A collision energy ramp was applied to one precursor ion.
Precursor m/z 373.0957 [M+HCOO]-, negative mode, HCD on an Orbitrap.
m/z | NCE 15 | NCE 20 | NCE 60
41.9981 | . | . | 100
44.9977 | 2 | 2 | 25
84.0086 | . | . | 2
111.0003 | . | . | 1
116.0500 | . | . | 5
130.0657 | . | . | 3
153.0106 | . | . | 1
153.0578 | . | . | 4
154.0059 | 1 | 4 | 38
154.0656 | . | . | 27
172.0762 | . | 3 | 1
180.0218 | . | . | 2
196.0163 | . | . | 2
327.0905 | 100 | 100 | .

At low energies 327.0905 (C18H16ClN2O2-) dominates the spectrum; 41.9981 (CNO-) does so at high energies.
Question: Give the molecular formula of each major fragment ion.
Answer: 327.0905 C18H16ClN2O2-; 154.0656 C11H8N-; 154.0059 C7H5ClNO-; 41.9981 CNO-
Question: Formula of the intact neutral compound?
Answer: C18H17ClN2O2
Question: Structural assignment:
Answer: O=C(NC(CO)Cc1c[nH]c2ccccc12)c1ccc(Cl)cc1
